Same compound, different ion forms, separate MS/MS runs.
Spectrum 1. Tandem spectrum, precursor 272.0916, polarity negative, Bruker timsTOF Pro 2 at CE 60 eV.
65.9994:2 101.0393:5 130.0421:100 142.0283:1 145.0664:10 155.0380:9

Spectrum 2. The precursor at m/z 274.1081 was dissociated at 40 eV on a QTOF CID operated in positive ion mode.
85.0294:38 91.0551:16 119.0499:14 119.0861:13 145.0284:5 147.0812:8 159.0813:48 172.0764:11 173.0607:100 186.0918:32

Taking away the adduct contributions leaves 273.0989 from 272.0916 as [M-H]-, 273.1008 from 274.1081 as [M+H]+.
FORMULA	C15H15NO4
FRAGMENTS	from the [M-H]- precursor, 155.0380 C10H5NO-; 145.0664 C10H9O-; 130.0421 C9H6O-; 101.0393 C8H5-
SMILES	CCc1ccc2occ(C(=O)NC3COC(=O)C3)c2c1
